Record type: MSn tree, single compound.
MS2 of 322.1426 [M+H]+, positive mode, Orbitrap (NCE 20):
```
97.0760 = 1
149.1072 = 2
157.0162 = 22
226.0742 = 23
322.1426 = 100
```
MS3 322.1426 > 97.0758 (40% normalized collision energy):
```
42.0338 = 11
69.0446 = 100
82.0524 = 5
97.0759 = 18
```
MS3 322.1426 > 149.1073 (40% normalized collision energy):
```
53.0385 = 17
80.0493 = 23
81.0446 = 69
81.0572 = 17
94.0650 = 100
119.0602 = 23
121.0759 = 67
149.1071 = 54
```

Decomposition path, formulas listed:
C15H21ClN5O+ -(C10H12ClN3O)-> C5H9N2+
C15H21ClN5O+ -(C6H8ClN3O)-> C9H13N2+
Question: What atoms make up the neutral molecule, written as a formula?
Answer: C15H20ClN5O
Question: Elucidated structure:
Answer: C(C)n1ncc(Cl)c1C(=O)N1CCCC1c1ccnn1CC
Question: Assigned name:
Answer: 5-[1-(4-CHLORO-1-ETHYL-1H-PYRAZOLE-5-CARBONYL)PYRROLIDIN-2-YL]-1-ETHYL-1H-PYRAZOLE
